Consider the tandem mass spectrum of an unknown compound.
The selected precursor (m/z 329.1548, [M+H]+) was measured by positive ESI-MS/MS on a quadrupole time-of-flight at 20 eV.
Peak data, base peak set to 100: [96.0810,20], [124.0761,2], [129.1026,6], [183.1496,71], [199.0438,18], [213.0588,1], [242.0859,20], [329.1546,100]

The [M+H]+ assignment implies a neutral mass of 329.1548 - 1.0073 = 328.1475 Da.
48 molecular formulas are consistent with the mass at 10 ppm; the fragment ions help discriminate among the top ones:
C15H22ClFN4O +2.8 ppm, 100%
C14H22FN4O2P +3.3 ppm, 100%
C13H18F2N6O2 +4.9 ppm, 100%
C15H24N2O4S +5.6 ppm, 100%
C8H19ClF2N10 +7.5 ppm, 100%
The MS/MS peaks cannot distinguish C15H22ClFN4O from C13H18F2N6O2. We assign C15H22ClFN4O (+2.8 ppm error, RDBE 6).
The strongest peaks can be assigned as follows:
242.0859 C11H14ClFN3+, loss of C4H9NO
199.0438 C9H9ClFN2+, loss of C6H14N2O
183.1496 C10H19N2O+, loss of C5H4ClFN2
129.1026 C6H13N2O+, loss of C9H10ClFN2
96.0810 C6H10N+, loss of C9H13ClFN3O
Solution: 2-{4-[(5-chloro-3-fluoropyridin-2-yl)amino]piperidin-1-yl}-N-propylacetamide (C15H22ClFN4O), SMILES CCCNC(=O)CN1CCC(Nc2ncc(Cl)cc2F)CC1.
